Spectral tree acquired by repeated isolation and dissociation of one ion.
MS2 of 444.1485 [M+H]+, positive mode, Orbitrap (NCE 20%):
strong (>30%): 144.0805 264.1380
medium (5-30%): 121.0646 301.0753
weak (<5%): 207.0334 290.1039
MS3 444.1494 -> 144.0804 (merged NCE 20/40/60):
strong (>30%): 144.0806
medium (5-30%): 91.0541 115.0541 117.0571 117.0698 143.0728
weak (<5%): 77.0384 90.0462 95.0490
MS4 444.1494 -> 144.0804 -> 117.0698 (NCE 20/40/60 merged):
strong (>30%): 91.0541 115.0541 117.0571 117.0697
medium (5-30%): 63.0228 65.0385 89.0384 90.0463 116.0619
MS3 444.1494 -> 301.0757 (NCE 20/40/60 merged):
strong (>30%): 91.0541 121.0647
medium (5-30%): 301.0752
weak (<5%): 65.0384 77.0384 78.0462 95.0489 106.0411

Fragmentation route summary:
C24H22N5O2S+ -(C14H12N4O2S)-> C10H10N+ -(CHN)-> C9H9+
Q: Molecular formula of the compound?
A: C24H21N5O2S
Q: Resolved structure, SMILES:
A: COc1cccc(CSc2nc3nccnc3c(=O)n2CCc2c[nH]c3ccccc23)c1
Q: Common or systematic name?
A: 3-[2-(1H-INDOL-3-YL)ETHYL]-2-[(3-METHOXYBENZYL)SULFANYL]-4(3H)-PTERIDINONE
